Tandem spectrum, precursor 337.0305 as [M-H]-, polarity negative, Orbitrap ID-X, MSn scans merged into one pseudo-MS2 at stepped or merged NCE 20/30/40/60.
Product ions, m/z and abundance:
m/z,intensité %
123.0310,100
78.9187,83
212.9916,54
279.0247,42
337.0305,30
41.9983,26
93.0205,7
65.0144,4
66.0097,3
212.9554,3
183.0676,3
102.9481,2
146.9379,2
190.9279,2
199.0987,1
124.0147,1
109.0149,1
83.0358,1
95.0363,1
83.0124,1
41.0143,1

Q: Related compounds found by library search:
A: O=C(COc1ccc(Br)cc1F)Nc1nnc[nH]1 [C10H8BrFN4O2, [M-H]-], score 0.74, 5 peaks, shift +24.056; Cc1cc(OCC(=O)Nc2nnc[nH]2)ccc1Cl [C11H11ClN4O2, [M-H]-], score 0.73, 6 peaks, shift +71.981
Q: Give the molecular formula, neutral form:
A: C13H15BrN4O2
Q: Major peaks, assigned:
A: 279.0247 C11H12BrN4-, 212.9916 C9H10BrO-, 212.9554 C8H6BrO2-, 123.0310 C4H3N4O-, 93.0205 C3HN4-, 78.9187 Br-, 66.0097 C2N3-, 41.9983 CNO-
Q: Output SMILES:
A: CC(C)c1ccc(OCC(=O)Nc2ncn[nH]2)c(Br)c1
